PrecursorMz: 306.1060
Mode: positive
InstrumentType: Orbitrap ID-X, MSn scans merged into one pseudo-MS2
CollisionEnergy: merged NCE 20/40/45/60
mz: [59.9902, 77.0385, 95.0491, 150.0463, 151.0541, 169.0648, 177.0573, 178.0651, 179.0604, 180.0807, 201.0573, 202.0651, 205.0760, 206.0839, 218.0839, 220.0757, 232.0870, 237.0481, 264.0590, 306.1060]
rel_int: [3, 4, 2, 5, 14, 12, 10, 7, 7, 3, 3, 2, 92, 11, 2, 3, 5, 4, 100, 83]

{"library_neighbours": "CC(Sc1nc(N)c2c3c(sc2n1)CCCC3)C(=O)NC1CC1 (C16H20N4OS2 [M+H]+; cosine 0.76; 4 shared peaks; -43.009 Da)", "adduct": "[M+H]+", "formula": "C18H15N3S", "precursor_ion": "C18H16N3S+", "fragments": "264.0590 C15H10N3S+; 232.0870 C15H10N3+; 77.0385 C6H5+", "diagnostic_ions": "77.0385 = phenyl", "groups": "thioether; benzene ring", "smiles": "CCCSc1nnc2c3ccccc3c3ccccc3c2n1", "name": "3-(propylthio)phenanthro[9,10-e][1,2,4]triazine"}
